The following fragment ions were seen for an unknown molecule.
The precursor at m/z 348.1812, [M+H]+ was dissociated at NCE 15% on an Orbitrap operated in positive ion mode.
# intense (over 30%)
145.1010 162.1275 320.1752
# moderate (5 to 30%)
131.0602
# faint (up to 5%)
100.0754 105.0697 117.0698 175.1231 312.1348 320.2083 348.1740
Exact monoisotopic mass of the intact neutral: 347.1746. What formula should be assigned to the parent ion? C20H22N5O+. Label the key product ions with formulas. 162.1275 C11H16N+; 145.1010 C11H13+. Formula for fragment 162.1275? C11H16N+. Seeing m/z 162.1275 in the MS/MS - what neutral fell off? C9H6N4O. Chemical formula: C20H21N5O. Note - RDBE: 13. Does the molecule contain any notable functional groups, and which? amide; benzene ring. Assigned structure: CCC1c2ccccc2CCN1C(=O)Cc1ccc(-n2cnnn2)cc1.
